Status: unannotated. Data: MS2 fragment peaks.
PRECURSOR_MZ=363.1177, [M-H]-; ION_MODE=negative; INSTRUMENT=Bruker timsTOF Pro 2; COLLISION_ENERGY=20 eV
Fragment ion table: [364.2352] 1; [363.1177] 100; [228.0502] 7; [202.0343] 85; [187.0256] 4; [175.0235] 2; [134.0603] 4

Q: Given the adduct [M-H]-, what is the neutral mass? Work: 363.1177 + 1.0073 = 364.1250 Da.
formula_candidates=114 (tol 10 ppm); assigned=C16H15F3N6O; error=-2.7 ppm; rdbe=11
Main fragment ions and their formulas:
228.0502 C8H5F3N5-, loss of C8H9NO
202.0343 C6H3F3N5-, loss of C10H11NO
187.0256 C6H2F3N4-, loss of C10H12N2O
134.0603 C8H8NO-, loss of C8H6F3N5
Identified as 2-{4-[3-(trifluoromethyl)-[1,2,4]triazolo[4,3-b]pyridazin-6-yl]piperazin-1-yl}phenol (C16H15F3N6O); SMILES: Oc1ccccc1N1CCN(c2ccc3nnc(C(F)(F)F)n3n2)CC1
